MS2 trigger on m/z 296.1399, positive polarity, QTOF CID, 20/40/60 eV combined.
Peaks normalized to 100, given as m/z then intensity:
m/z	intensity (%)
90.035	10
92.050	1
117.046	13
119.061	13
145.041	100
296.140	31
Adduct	[M+H]+
Neutral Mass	295.1321
Formula	C17H17N3O2
Smiles	COc1c(C)ccc(NC(=O)c2cnn3ccccc23)c1C
